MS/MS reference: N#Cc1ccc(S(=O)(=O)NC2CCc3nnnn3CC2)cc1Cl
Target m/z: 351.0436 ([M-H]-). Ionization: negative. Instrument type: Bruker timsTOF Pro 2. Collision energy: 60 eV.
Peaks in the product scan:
strong (>30%): 135.996 115.030 151.991 151.007
medium (5-30%): 150.011 116.013 177.023 88.020 141.046 176.003
weak (<5%): 154.053 199.957 140.026
